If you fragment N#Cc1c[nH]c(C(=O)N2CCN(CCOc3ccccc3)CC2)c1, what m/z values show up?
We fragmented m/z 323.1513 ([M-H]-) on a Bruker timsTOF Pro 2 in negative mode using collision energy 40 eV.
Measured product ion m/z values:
- MAJOR, >30%: 91.030 [C5H3N2-] 93.035 [C6H5O-] 229.110 [C12H13N4O-] 160.052 [C8H6N3O-] 323.153 [C18H19N4O2-]
- MODERATE, 5-30%: 203.094 [C10H11N4O-] 90.023 [C5H2N2-] 201.077 [C10H9N4O-] 118.017 [C6H2N2O-] 104.038 [C6H4N2-] 117.046 [C7H5N2-]
- MINOR, <5%: 146.036 [C7H4N3O-]
